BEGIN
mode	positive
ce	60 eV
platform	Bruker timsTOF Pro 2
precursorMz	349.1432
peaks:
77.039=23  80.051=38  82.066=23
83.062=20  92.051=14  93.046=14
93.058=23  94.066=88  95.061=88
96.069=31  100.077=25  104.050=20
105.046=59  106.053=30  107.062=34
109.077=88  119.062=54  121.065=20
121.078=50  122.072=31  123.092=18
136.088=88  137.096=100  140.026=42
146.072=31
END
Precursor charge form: [M+H]+
Suggest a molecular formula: C17H21ClN4O2
Peak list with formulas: 140.026 C7H7ClN+; 136.088 C7H10N3+; 109.077 C6H9N2+; 105.046 C6H5N2+; 96.069 C5H8N2+; 95.061 C5H7N2+; 94.066 C6H8N+; 80.051 C5H6N+
Suggested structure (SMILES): Cc1cccc(NC(=O)N2CCOC(C)(c3cnn(C)c3)C2)c1Cl
Compound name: N-(2-chloro-3-methylphenyl)-2-methyl-2-(1-methyl-1H-pyrazol-4-yl)morpholine-4-carboxamide
